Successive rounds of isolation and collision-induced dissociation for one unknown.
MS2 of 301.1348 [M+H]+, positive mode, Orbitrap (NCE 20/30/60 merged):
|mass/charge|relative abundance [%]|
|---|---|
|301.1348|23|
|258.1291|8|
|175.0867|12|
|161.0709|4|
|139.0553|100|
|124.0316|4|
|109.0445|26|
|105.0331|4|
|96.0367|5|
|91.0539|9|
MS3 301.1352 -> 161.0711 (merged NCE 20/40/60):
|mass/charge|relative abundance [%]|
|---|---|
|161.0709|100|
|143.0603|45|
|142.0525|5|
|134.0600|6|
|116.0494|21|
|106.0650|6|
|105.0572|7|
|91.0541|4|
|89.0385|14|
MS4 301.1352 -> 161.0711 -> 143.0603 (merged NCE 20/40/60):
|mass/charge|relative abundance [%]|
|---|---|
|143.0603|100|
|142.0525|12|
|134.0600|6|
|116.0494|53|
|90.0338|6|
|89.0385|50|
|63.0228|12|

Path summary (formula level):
C17H18FN2O2+ -(C8H9FO)-> C9H9N2O+ -(H2O)-> C9H7N2+
Neutral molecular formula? C17H17FN2O2
What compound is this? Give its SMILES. COc1cccc(CNc2ccc3c(c2)C(=O)NCC3)c1F
